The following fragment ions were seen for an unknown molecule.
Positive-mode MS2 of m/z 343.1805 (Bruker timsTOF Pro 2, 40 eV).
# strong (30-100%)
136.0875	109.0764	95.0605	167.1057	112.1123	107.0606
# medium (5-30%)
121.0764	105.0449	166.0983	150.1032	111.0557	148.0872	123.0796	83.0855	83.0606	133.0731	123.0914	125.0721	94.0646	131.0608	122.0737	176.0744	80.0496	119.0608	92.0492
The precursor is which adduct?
[M+H]+
Proposed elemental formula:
C15H26N4O3S
Give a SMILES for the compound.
CC1CC(C)CN(S(=O)(=O)N2CCOC(c3cnn(C)c3)C2)C1
